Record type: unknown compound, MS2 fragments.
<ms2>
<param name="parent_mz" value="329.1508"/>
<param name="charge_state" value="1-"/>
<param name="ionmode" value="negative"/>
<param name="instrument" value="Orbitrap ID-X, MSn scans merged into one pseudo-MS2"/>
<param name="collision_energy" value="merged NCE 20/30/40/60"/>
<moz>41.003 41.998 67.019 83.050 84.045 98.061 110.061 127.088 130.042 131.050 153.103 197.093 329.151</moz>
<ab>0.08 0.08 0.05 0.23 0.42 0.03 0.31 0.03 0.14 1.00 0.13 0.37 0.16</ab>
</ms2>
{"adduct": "[M-H]-", "formula": "C18H22N2O4", "smiles": "Cc1ccc(CC(=O)N2CCN(C(=O)C3CC3C(=O)O)CC2)cc1"}
